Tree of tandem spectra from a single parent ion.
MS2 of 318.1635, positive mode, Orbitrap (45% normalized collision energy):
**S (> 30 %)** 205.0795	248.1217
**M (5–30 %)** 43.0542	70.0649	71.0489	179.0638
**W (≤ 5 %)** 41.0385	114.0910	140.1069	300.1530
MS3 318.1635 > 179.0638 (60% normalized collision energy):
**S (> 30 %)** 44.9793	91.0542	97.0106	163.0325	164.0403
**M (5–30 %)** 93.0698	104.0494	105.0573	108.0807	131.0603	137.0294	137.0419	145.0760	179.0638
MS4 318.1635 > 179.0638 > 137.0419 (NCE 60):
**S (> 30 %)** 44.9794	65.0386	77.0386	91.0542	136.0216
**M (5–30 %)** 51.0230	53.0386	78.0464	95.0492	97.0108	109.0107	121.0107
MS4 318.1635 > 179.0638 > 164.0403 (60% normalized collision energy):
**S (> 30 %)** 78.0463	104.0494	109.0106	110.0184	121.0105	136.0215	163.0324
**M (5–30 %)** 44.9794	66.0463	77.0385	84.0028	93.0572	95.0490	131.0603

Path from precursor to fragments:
C17H24N3OS+ -(C8H13NO)-> C9H11N2S+ -(CH2N2)-> C8H9S+
C17H24N3OS+ -(C8H13NO)-> C9H11N2S+ -(CH3)-> C8H8N2S+
adduct: [M+H]+
formula: C17H23N3OS
smiles: c12sc(N3CCN(C(=O)CCC)CC3)nc1cc(C)cc2C
